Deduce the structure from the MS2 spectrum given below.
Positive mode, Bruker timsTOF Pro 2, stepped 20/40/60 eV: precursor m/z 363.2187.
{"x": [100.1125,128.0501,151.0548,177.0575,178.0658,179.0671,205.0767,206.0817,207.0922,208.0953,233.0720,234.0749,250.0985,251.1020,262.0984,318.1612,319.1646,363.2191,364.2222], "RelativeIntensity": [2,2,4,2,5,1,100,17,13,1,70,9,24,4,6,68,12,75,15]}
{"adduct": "[M+H]+", "formula": "C22H26N4O", "smiles": "CC(C)C(CNC(=O)c1cc(-c2ccncc2)nc2ccccc12)N(C)C", "name": "N-[2-(dimethylamino)-3-methylbutyl]-2-(pyridin-4-yl)quinoline-4-carboxamide"}
